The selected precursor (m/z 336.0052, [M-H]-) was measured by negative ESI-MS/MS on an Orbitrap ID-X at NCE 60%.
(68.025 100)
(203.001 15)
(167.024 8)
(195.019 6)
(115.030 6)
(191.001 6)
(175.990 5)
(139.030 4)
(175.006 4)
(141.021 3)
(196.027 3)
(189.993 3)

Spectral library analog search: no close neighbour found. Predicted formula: C13H9Cl2N5O2. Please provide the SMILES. Cc1onc(-c2c(Cl)cccc2Cl)c1C(=O)Nn1cnnc1.
